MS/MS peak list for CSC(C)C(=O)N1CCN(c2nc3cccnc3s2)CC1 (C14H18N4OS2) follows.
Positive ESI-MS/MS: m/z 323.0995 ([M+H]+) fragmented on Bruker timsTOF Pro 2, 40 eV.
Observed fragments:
mz,intensity,formula
164.0288,999,C7H6N3S+
221.0864,873,C10H13N4S+
178.0442,781,C8H8N3S+
177.0364,557,
75.0268,465,C3H7S+
150.0258,393,
219.0704,192,C10H11N4S+
176.0292,162,C8H6N3S+
152.0277,123,C6H6N3S+
166.0248,59,
172.0801,58,C8H14NOS+
223.0819,58,
137.0186,58,
204.0603,49,C10H10N3S+
126.0918,48,C7H12NO+
125.0838,45,
179.0322,37,
70.0654,33,C4H8N+
136.0102,33,C6H4N2S+
180.0410,32,
